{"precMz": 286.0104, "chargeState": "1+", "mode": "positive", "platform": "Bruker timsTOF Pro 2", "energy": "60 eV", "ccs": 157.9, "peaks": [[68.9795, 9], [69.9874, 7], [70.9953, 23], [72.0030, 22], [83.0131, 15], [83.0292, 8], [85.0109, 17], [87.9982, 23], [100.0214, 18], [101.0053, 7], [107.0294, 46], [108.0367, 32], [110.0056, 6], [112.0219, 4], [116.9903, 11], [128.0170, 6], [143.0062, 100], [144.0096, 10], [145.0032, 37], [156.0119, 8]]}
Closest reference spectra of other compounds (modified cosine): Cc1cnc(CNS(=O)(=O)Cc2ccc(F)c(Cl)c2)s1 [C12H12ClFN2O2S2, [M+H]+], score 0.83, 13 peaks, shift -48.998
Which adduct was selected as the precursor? [M+H]+
Composition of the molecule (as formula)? C12H9ClFNO2S
Parent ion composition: C12H10ClFNO2S+
Candidate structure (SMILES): Cc1nc(Cc2ccc(F)cc2Cl)sc1C(=O)O
